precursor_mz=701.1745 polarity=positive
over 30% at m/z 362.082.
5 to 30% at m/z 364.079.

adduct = [2M+Na]+
neutral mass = 339.0916
formula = C14H17F4NO2S
instrument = Bruker timsTOF Pro 2
collision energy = stepped 20/40/60 eV
ccs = 248.6
